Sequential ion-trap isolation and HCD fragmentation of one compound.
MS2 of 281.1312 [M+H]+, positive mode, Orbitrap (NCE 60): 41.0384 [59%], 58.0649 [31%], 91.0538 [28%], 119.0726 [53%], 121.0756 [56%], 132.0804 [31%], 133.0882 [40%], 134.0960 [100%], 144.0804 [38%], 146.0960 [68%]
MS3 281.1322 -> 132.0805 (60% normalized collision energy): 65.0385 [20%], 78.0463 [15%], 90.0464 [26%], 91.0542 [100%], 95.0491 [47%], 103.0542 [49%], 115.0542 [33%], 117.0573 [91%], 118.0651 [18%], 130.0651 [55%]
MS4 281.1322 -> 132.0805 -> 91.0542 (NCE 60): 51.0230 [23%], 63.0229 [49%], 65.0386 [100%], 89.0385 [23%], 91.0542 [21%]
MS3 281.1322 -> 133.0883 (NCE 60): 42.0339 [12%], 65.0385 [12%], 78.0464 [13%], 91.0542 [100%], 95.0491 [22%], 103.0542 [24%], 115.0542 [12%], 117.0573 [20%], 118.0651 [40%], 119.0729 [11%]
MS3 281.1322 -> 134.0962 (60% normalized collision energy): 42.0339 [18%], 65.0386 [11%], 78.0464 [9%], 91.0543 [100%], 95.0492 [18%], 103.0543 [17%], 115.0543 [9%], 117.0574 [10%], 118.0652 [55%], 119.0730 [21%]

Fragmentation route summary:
C14H21N2O2S+ -(C5H11NO2S)-> C9H10N+ -(C2H3N)-> C7H7+
C14H21N2O2S+ -(C5H10NO2S)-> C9H11N+
C14H21N2O2S+ -(C5H9NO2S)-> C9H12N+
{"formula": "C14H20N2O2S", "smiles": "CN1CCN(S(=O)(=O)C2CC2)C(c2ccccc2)C1"}
